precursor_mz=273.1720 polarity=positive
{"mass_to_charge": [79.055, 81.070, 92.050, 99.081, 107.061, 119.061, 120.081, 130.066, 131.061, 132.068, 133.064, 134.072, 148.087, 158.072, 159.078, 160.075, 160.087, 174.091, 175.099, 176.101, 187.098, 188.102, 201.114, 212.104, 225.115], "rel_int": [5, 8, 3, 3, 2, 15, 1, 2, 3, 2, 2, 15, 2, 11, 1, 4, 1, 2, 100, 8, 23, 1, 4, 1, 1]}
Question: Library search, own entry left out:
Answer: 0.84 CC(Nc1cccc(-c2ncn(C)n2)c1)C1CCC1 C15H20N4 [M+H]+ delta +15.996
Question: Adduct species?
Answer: [M+H]+
Question: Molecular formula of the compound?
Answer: C15H20N4O
Question: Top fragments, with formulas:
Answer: 187.098 C10H11N4+; 175.099 C9H11N4+; 158.072 C9H8N3+; 81.070 C6H9+; 79.055 C6H7+
Question: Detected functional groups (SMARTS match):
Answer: aniline nitrogen; benzene ring
Question: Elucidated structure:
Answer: CC1COCCC1Nc1cccc(-c2ncn(C)n2)c1
Question: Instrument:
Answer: Bruker timsTOF Pro 2
Question: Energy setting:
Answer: 40 eV
Question: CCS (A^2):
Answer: 166.0
